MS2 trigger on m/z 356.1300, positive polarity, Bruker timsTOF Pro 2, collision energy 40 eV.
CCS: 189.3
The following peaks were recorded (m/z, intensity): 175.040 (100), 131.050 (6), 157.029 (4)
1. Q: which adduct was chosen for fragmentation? [M+H]+
2. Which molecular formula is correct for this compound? C20H18FNO4
3. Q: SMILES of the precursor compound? O=C(O)c1cc2cc(CN3CCC(Oc4cccc(F)c4)C3)ccc2o1
